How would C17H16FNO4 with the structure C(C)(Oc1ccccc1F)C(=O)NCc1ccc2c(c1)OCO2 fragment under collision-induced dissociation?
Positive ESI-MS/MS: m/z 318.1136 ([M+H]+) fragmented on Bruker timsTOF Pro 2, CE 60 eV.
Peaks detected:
strong (>30%): 77.039 135.044
medium (5-30%): 79.054 105.034
weak (<5%): 91.054 95.029
